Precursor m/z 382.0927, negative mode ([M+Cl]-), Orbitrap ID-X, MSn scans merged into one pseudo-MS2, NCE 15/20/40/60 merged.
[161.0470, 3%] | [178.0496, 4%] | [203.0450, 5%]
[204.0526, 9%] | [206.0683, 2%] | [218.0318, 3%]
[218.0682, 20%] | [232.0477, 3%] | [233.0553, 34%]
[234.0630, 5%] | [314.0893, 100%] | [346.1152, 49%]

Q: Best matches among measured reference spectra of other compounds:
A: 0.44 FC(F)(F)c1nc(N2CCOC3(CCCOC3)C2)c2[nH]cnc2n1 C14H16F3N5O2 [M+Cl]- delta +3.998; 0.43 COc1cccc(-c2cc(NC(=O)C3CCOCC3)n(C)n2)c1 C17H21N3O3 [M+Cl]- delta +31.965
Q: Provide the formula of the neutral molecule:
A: C15H17N5O5
Q: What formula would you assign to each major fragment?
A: 346.1152 C15H16N5O5-, 314.0893 C14H12N5O4-, 234.0630 C9H8N5O3-, 232.0477 C9H6N5O3-, 218.0682 C9H8N5O2-, 204.0526 C8H6N5O2-, 161.0470 C7H5N4O-
Q: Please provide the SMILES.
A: COC(=O)Cn1c(NCc2ccco2)nc2c1c(=O)n(C)c(=O)n2C
